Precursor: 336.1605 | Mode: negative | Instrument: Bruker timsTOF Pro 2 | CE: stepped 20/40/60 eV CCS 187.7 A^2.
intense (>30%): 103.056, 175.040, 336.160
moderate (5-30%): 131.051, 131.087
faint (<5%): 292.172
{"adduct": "[M-H]-", "formula": "C21H23NO3", "smiles": "Cc1cccc(CC2CN(C(=O)CC(C(=O)O)c3ccccc3)C2)c1"}
